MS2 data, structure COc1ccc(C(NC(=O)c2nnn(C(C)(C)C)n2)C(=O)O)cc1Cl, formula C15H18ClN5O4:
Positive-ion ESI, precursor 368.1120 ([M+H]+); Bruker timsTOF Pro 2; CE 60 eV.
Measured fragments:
strong (>30%): 108.0574 143.0251 [C7H8ClO+] 149.0243 [C8H5O3+]
medium (5-30%): 164.0472 171.0221 128.0022 78.0469 [C6H6+] 117.0445
CCS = 203.4
